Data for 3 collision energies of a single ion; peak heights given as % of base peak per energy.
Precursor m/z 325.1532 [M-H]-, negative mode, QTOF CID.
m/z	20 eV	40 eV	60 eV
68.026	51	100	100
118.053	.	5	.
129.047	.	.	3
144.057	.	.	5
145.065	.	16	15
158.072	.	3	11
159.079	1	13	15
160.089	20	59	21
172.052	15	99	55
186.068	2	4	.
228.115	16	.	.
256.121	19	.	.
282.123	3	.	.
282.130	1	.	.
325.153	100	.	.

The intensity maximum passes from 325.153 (C15H17N8O-) at low energy to 68.026 (C2H2N3-) at high energy.
Fragments	256.121 C13H14N5O-, 228.115 C13H14N3O-, 158.072 C9H8N3-, 145.065 C10H9O-, 68.026 C2H2N3-
Formula	C15H18N8O
Smiles	Cc1ccc(NC(=O)CCCn2cncn2)cc1-n1nnnc1C
